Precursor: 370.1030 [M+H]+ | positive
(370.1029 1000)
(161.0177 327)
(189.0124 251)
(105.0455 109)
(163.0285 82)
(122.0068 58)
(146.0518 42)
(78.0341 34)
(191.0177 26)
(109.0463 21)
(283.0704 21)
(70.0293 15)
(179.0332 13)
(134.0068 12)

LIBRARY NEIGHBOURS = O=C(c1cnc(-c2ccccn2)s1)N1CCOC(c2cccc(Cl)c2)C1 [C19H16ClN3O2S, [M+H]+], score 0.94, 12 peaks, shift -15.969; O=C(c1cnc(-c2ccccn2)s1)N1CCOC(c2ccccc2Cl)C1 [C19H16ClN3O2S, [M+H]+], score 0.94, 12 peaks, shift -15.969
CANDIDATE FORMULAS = C16H17F2N3O3S (-0.4 ppm), C19H16FN3O2S (+2.7 ppm), C16H14F3N3O4 (+5.6 ppm), C16H18Cl2FN5 (+9.2 ppm); 126 CHNOPSFCl formulas within 10 ppm
FORMULA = C19H16FN3O2S
FRAGMENTS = 146.0518 C10H7F+, 78.0341 C5H4N+
DIAGNOSTIC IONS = 109.0463 = fluorobenzyl
SMILES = c1cc(C2CN(C(=O)c3cnc(-c4ccccn4)s3)CCO2)ccc1F
INSTRUMENT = Bruker timsTOF Pro 2
COLLISION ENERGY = 20/40/60 eV combined
CCS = 191.1
